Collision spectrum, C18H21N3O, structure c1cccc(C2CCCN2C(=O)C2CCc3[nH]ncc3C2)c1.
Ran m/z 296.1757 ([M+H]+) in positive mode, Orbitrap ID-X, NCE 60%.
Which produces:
above 30% of base peak: 121.076 [C7H9N2+], 91.054 [C7H7+], 131.085 [C10H11+]. 5-30%: 94.065 [C6H8N+], 129.070 [C10H9+], 116.062 [C9H8+]. below 5%: 70.065 [C4H8N+], 149.071 [C8H9N2O+], 81.044 [C4H5N2+], 81.057 [C5H7N+], 80.049 [C5H6N+], 104.049 [C7H6N+], 95.049 [C6H7O+], 67.054 [C5H7+].
